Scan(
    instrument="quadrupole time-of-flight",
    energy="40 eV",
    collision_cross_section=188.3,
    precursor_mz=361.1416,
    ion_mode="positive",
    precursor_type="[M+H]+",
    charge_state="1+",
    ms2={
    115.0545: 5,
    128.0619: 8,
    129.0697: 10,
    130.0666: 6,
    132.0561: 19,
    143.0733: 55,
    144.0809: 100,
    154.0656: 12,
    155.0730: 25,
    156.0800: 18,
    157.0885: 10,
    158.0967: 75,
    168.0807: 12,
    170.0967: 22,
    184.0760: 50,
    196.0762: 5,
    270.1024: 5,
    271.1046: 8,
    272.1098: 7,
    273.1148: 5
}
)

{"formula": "C19H16N6O2", "smiles": "c1(N2CCc3c(cccc3-n3nnc(C(=O)O)c3C)C2)ncccc1C#N"}
